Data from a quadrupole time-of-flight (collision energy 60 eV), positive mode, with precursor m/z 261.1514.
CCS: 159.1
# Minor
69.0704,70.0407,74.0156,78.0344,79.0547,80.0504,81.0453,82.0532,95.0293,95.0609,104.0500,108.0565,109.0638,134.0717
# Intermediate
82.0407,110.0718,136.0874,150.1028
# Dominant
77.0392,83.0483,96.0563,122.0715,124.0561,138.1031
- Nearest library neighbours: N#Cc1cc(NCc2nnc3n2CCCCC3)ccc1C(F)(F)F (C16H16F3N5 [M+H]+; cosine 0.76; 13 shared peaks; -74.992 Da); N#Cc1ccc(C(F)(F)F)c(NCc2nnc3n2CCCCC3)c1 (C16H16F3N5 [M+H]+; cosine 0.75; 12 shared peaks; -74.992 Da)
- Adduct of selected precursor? [M+H]+
- Neutral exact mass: 260.1437
- Candidate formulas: C14H17FN4 (+1.5 ppm), C13H22ClFN2 (-5.5 ppm), C8H19F3N4O2 (-7.3 ppm), C9H20N6OS (+8.4 ppm); 7 CHNOPSFCl formulas within 10 ppm
- Molecular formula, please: C14H17FN4
- Interpreted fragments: 150.1028 C8H12N3+, 138.1031 C7H12N3+, 124.0561 C7H7FN+, 122.0715 C6H8N3+, 96.0563 C4H6N3+, 83.0483 C3H5N3+, 82.0407 C3H4N3+, 77.0392 C6H5+
- Characteristic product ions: 77.0392 = phenyl
- What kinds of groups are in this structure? aniline nitrogen; benzene ring; aryl fluoride
- Compound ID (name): 2-fluoro-N-({5H,6H,7H,8H,9H-[1,2,4]triazolo[4,3-a]azepin-3-yl}methyl)aniline
- Predicted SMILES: Fc1ccccc1NCc1nnc2n1CCCCC2
